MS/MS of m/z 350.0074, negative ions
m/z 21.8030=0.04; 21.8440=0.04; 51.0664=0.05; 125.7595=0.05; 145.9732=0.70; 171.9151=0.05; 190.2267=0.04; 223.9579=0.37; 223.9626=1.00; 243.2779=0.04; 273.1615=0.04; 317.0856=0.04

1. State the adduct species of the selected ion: [M-H]-
2. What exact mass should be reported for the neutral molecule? 351.0144
3. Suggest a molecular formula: C13H12ClF2NO4S
4. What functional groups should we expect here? carboxylic acid, sulfonamide, benzene ring, pyrrolidine, aryl fluoride, aryl chloride
5. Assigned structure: O=C(O)C1CC2CCC1N2S(=O)(=O)c1c(Cl)ccc(F)c1F
6. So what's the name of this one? 7-(6-chloro-2,3-difluorobenzenesulfonyl)-7-azabicyclo[2.2.1]heptane-2-carboxylic acid
7. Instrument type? Bruker timsTOF Pro 2
8. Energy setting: 40 eV
9. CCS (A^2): 171.9
